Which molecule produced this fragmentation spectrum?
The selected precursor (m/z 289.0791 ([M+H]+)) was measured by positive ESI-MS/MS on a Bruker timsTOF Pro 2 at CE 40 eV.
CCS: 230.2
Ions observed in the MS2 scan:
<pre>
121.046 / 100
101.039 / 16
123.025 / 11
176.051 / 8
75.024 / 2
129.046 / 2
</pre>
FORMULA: C15H10F2N2O2
SMILES: O=c1ccc(F)cn1Cc1ncc(-c2ccccc2F)o1
